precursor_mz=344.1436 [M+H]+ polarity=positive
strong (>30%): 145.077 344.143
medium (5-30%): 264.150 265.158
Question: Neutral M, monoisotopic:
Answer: 343.1354
Question: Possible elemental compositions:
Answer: C11H21N9S2 (+0.6 ppm), C18H21N3O2S (+2.6 ppm), C10H25N5O4S2 (+4.5 ppm), C13H27FNO4PS (-5.6 ppm); 60 CHNOPSFCl formulas within 10 ppm
Question: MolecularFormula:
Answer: C18H21N3O2S
Question: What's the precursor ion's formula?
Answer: C18H22N3O2S+
Question: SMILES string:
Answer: Cc1ccc2nc(CNc3cccc(CS(C)(=O)=O)c3C)cn2c1
Question: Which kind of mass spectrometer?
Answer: Bruker timsTOF Pro 2
Question: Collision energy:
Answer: 20 eV
Question: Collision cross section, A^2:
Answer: 172.9
